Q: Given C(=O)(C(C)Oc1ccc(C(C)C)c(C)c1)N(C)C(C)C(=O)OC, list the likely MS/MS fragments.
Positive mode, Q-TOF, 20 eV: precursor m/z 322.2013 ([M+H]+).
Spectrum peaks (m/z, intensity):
Large:
177.128 [C12H17O+],118.087 [C5H12NO2+]
Medium:
322.202 [C18H28NO4+],144.103 [C7H14NO2+],290.175 [C17H24NO3+],135.081 [C9H11O+]
Small:
262.181 [C16H24NO2+],172.097 [C8H14NO3+],107.087 [C8H11+],116.072 [C5H10NO2+]
CCS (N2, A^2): 184.1
